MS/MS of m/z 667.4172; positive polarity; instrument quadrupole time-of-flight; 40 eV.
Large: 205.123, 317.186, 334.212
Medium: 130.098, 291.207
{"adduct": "[2M+H]+", "neutral_mass": "333.2052", "formula": "C18H27N3O3", "fragments": "334.212 C18H28N3O3+, 317.186 C18H25N2O3+, 205.123 C13H17O2+", "smiles": "CC(C)c1cc(C(=O)NC2CCN(C(N)=O)C2)c(O)c(C(C)C)c1", "name": "3-[2-hydroxy-3,5-bis(propan-2-yl)benzamido]pyrrolidine-1-carboxamide"}
